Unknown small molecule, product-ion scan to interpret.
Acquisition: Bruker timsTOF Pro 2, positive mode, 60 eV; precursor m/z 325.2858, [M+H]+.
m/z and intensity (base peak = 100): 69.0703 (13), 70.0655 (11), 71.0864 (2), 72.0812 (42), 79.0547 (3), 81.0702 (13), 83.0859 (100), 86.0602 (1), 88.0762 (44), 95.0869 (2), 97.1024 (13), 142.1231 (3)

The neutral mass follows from [M+H]+ as 325.2858 - 1.0073 = 324.2785 Da.
Within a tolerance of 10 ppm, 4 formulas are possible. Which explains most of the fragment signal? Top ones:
C19H36N2O2 +2.6 ppm, 100%
C14H34F2N6 -8.6 ppm, 36%
C24H36 -9.8 ppm, 59%
C19H36N2O2 explains m/z 88.0762 as C4H10NO+, a fragment for which C24H36 has no subformula.
With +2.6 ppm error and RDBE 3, C19H36N2O2 fits the fragments better than the alternatives.
Fragment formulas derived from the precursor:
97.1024 C7H13+, loss of C12H24N2O2
88.0762 C4H10NO+, loss of C15H27NO
83.0859 C6H11+, loss of C13H26N2O2
81.0702 C6H9+, loss of C13H28N2O2
72.0812 C4H10N+, loss of C15H27NO2
70.0655 C4H8N+, loss of C15H29NO2
69.0703 C5H9+, loss of C14H28N2O2
Solution: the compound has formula C19H36N2O2 and SMILES CC(C)(C)C1CCC(C(=O)NCC(C)(C)N2CCOCC2)CC1.
